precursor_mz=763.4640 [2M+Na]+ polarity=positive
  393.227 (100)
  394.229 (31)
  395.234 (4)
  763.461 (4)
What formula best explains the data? C21H30N4O2
MS2 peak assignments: 393.227 C21H30N4NaO2+
Which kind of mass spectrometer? Bruker timsTOF Pro 2
CE: stepped 20/40/60 eV
Collision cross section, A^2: 287.8
